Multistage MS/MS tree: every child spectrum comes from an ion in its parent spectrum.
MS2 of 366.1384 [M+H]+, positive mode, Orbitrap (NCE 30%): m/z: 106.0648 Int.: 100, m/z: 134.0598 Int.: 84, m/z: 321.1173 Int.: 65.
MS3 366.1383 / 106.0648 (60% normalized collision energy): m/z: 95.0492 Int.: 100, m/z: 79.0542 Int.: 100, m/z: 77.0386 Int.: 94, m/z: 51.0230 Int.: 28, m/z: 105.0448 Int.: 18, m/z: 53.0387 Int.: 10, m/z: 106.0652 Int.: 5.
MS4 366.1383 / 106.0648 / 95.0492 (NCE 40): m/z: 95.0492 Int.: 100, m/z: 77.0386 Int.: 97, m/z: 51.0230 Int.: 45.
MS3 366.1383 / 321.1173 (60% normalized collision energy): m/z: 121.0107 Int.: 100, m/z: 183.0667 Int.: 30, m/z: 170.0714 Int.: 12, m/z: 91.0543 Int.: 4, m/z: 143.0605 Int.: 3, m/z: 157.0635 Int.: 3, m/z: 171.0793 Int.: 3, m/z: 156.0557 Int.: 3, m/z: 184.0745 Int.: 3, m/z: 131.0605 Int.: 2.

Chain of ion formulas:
C19H20N5OS+, minus C12H12N4OS gives C7H8N+
C19H20N5OS+, minus CH3NO gives C18H17N4S+
Which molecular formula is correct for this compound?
C19H19N5OS
What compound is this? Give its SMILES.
c1cccc(C(Sc2nc(N(C)C)c(C#N)c(CC)c2C#N)C(N)=O)c1
